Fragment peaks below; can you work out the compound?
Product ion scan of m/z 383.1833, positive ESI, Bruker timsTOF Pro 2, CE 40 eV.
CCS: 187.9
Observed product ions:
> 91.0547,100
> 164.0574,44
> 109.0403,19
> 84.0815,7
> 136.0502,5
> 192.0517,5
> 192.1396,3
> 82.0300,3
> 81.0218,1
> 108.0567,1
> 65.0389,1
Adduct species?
[M+H]+
Which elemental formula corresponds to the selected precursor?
C19H23N6O3+
Q: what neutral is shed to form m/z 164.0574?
C13H17NO2
Formula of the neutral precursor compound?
C19H22N6O3
Which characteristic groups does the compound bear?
amide, benzene ring, piperidine, pyrazole
Predicted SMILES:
Cn1ncc2c(=O)n(CC(=O)N3CCC(OCc4ccccc4)CC3)nnc21
